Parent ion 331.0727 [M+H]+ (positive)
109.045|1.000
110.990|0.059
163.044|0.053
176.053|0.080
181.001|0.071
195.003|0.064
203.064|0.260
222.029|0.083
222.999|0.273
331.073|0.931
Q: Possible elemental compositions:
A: C20H6N6 (+0.1 ppm), C10H19ClN2O6S (+0.6 ppm), C14H13F3N2O2S (+1.3 ppm), C17H15FN2S2 (-2.0 ppm); 50 CHNOPSFCl formulas within 5 ppm
Q: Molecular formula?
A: C17H15FN2S2
Q: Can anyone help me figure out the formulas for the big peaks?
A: 109.045 C7H6F+
Q: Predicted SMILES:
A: Cc1nc(SCc2ccc(F)cc2)c2c3c(sc2n1)CCC3
Q: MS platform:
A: Orbitrap ID-X
Q: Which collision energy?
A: merged NCE 20/45/60
